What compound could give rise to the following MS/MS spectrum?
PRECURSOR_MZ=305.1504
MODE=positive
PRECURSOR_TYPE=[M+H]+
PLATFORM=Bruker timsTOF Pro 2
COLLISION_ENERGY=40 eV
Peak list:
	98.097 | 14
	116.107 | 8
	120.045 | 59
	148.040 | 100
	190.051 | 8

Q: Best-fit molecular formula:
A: C16H20N2O4
Q: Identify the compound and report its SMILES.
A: CC1CN(C(=O)CC2Oc3ccccc3NC2=O)CCC1O
Q: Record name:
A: 2-[2-(4-hydroxy-3-methylpiperidin-1-yl)-2-oxoethyl]-3,4-dihydro-2H-1,4-benzoxazin-3-one
